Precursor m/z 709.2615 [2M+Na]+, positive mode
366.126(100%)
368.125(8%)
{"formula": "C18H21N3O2S", "precursor_ion": "C36H42N6NaO4S2+", "instrument": "Bruker timsTOF Pro 2", "collision_energy": "40 eV", "ccs": "262.6"}
